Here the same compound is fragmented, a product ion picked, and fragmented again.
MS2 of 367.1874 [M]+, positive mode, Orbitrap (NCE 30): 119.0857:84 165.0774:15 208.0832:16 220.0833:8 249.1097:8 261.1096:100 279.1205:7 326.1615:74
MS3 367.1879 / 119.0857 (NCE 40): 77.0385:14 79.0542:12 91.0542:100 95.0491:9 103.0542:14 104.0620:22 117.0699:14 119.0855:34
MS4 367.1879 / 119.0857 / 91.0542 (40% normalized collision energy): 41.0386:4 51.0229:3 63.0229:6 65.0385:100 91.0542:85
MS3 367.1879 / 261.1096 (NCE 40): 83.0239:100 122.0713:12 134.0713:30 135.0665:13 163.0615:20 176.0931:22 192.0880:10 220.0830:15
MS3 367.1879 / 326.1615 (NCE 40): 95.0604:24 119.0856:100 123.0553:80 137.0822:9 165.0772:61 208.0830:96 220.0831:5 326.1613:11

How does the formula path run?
C19H23N6O2+, minus C10H12N6O2 gives C9H11+, minus C2H4 gives C7H7+
C19H23N6O2+, minus C8H10 gives C11H13N6O2+
C19H23N6O2+, minus C2H3N gives C17H20N5O2+
1. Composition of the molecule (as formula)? C19H23N6O2+
2. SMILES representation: N1=C(C)C(C)[N+]2=C(N=C3C2C(=O)N(Cc2cc(C)ccc2C)C(=O)N3C)N1
